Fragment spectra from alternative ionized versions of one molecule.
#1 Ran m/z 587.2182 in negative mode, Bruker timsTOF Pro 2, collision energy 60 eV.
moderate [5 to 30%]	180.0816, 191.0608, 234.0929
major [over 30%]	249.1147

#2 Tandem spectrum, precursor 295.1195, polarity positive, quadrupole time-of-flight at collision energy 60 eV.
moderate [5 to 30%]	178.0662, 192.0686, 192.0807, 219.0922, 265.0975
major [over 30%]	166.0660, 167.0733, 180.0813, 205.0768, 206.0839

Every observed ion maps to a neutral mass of 294.1127 from 587.2182 as [2M-H]-; 294.1122 from 295.1195 as [M+H]+.
Question: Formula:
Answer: C16H14N4O2
Question: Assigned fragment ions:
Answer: from the [M+H]+ precursor, 180.0813 C13H10N+; 178.0662 C13H8N+; 167.0733 C12H9N+; 166.0660 C12H8N+
Question: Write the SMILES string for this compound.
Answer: Cc1c(C=Cc2cnnn2C)nc2ccccc2c1C(=O)O
